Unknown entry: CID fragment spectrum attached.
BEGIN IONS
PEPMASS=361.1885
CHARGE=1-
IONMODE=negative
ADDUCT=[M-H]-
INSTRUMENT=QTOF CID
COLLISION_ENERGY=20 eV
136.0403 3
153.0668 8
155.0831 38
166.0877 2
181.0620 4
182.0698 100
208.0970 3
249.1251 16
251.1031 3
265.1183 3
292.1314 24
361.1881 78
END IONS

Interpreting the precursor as [M-H]- gives M = 361.1885 + 1.0073, i.e. 362.1958 Da.
40 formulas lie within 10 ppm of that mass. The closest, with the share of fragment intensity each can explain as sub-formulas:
C18H26N4O4 +1.0 ppm, 100%
C13H27ClN8O2 +3.4 ppm, 100%
C12H27N8O3P +3.9 ppm, 100%
C9H25F3N10S +5.9 ppm, 100%
Coverage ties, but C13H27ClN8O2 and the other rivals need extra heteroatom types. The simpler C18H26N4O4 is right (+1.0 ppm; RDBE 8).
Main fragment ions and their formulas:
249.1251 C13H17N2O3-, loss of C5H8N2O
155.0831 C7H11N2O2-, loss of C11H14N2O2
153.0668 C7H9N2O2-, loss of C11H16N2O2
136.0403 C7H6NO2-, loss of C11H19N3O2
Substructure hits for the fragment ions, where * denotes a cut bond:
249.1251 *C(NC(=O)Cc1c(C)noc1C)C1CCOCC1
155.0831 *NC(=O)Cc1c(C)noc1C
153.0668 *NC(=O)Cc1c(C)noc1C
136.0403 *C(=O)Cc1c(C)noc1C
Best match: Cc1noc(C)c1CC(=O)NC(c1nc(C(C)C)no1)C1CCOCC1 [C18H26N4O4]
